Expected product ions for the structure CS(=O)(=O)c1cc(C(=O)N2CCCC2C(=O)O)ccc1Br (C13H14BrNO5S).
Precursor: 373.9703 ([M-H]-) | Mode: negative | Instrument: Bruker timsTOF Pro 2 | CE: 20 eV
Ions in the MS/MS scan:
373.970 / 100 "C13H13BrNO5S-", 250.053 / 56 "C12H12NO3S-", 78.918 / 39 "Br-", 235.031 / 15 "C11H9NO3S-", 186.091 / 8, 217.020 / 8, 63.964 / 3 "O2S-", 217.014 / 3, 217.024 / 2
CCS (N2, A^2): 170.1
